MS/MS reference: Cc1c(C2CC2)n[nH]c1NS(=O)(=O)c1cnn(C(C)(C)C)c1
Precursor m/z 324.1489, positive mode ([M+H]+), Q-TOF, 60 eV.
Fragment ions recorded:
69.046 : 158 [C3H5N2+], 70.054 : 134, 77.039 : 259, 79.055 : 443, 80.051 : 230, 81.071 : 285, 92.050 : 245 [C6H6N+], 93.058 : 348 [C6H7N+], 94.066 : 516 [C6H8N+], 95.063 : 152, 96.056 : 360 [C4H6N3+], 105.045 : 134 [C6H5N2+], 106.066 : 196 [C7H8N+], 110.072 : 220 [C5H8N3+], 114.997 : 114 [C3H3N2OS+], 119.061 : 307 [C7H7N2+], 121.077 : 153 [C7H9N2+], 122.072 : 461 [C6H8N3+], 136.088 : 999 [C7H10N3+], 148.088 : 452
